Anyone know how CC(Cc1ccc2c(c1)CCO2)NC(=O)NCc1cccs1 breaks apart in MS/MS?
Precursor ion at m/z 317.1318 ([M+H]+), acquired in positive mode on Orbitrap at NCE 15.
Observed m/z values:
BEGIN PEAKS
- mz 161.0960 intens 100
- mz 204.1019 intens 52
- mz 178.1227 intens 13
- mz 317.1319 intens 13
- mz 97.0105 intens 3
END PEAKS
